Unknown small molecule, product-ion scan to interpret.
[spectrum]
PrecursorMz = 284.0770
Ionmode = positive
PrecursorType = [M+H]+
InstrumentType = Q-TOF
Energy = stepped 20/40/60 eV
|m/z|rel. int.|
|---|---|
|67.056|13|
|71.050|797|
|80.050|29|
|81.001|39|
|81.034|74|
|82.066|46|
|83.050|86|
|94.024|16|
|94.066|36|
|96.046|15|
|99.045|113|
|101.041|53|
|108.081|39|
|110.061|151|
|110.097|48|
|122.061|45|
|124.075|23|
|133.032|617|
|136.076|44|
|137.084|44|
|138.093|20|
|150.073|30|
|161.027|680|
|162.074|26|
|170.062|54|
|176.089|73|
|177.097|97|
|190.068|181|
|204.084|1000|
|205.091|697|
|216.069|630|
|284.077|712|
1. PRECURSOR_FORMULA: C10H16F2NO4S+
2. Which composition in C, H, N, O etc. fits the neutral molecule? C10H15F2NO4S
3. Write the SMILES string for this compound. CS(=O)(=O)C1(C(=O)N2CC(OC(F)F)C2)CCC1
